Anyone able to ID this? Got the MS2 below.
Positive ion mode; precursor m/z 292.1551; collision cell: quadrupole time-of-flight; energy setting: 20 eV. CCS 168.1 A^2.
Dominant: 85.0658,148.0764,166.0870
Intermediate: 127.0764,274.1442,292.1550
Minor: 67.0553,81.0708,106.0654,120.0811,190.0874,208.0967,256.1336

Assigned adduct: [M+H]+. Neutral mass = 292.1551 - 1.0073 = 291.1478 Da.
Tolerance 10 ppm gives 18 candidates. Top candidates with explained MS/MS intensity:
C9H21N7O2S +0.3 ppm, 63%
C16H21NO4 +2.6 ppm, 99%
C14H18FN5O -5.9 ppm, 96%
C10H22N5O3P +6.2 ppm, 64%
The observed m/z 127.0764 matches C7H11O2+, which is contained in C16H21NO4 and absent from C14H18FN5O.
Formula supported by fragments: C16H21NO4, +2.6 ppm, RDBE 7.
Product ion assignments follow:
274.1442 C16H20NO3+, loss of water (H2O)
166.0870 C9H12NO2+, loss of C7H10O2
148.0764 C9H10NO+, loss of C7H12O3
127.0764 C7H11O2+, loss of C9H11NO2
120.0811 C8H10N+, loss of C8H12O4
85.0658 C5H9O+, loss of C11H13NO3
81.0708 C6H9+, loss of C10H13NO4
Q: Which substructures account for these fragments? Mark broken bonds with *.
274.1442 *C(=O)CCc1cccc(NC(=O)CC2CCCCO2)c1
166.0870 *Nc1cccc(CCC(=O)O)c1
127.0764 *C(=O)CC1CCCCO1
120.0811 *CCc1cccc(N*)c1
Conclusion: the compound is O=C(O)CCc1cccc(NC(=O)CC2CCCCO2)c1, formula C16H21NO4.
